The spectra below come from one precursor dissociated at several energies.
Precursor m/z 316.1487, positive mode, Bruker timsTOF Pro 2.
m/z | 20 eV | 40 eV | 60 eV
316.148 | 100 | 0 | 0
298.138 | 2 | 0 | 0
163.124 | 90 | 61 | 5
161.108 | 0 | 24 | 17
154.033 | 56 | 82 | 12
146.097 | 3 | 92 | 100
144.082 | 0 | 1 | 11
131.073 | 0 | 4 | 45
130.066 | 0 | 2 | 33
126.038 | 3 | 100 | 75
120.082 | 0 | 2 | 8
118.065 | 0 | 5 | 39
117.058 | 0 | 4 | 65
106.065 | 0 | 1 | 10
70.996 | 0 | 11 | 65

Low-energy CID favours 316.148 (C17H22N3OS+), whereas high-energy CID favours 146.097 (C10H12N+).
1. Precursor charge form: [M+H]+
2. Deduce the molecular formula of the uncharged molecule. C17H21N3OS
3. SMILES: CCc1nc(CC(=O)N2CCC(c3ccccn3)CC2)cs1
